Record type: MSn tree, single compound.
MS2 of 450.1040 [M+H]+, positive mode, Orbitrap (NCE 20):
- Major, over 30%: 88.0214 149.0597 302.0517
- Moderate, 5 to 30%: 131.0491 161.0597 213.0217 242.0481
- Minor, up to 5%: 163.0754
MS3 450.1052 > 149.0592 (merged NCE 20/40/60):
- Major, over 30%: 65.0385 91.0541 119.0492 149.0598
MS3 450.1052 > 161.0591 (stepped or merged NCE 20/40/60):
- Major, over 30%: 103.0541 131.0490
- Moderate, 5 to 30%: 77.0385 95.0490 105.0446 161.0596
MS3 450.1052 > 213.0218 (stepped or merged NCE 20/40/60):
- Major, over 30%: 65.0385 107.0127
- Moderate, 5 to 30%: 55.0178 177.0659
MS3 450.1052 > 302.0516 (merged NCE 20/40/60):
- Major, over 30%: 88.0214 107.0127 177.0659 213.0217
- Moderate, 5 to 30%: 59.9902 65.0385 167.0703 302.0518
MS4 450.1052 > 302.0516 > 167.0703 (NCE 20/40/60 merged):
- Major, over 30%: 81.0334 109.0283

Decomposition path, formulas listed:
C21H24NO6S2+ -(C12H15NO4S2)-> C9H9O2+
C21H24NO6S2+ -(C11H15NO4S2)-> C10H9O2+
C21H24NO6S2+ -(C12H15NO2S)-> C9H9O4S+
C21H24NO6S2+ -(C9H8O2)-> C12H16NO4S2+
1. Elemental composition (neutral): C21H23NO6S2
2. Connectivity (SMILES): O=S(=O)(c1ccc2c(c1)OCCCO2)N1CCSC(c2ccc3c(c2)OCO3)CC1
